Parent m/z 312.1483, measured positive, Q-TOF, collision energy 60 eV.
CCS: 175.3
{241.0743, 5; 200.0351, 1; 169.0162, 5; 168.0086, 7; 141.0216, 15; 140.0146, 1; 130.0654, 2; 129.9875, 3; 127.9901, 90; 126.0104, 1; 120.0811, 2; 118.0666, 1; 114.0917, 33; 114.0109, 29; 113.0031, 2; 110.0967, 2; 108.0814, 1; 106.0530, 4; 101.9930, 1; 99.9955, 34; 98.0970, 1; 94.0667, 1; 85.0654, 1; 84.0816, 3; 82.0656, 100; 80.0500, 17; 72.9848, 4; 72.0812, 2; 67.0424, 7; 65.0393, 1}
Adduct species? [M+H]+. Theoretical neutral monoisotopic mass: 311.1401. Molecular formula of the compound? C15H22ClN3O2. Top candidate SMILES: COC1CC(CN2CCCC2)N(C(=O)c2cc(Cl)c[nH]2)C1.
